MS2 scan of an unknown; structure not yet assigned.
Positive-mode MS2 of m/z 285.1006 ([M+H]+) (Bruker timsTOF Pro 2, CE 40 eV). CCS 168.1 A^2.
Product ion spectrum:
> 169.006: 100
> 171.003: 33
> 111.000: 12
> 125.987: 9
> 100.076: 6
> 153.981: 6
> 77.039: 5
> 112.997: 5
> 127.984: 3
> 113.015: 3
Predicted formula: C13H17ClN2O3. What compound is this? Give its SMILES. COc1ccc(Cl)cc1C(=O)NCC1CNCCO1. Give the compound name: 5-chloro-2-methoxy-N-[(morpholin-2-yl)methyl]benzamide.
